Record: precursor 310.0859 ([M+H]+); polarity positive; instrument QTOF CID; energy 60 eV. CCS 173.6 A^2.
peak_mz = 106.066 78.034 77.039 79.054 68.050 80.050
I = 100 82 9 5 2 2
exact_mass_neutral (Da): 309.0783. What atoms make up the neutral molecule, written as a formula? C13H15N3O4S. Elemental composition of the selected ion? C13H16N3O4S+. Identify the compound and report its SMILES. CNS(=O)(=O)c1ccc(C(=O)NC(C)c2ccccn2)o1.
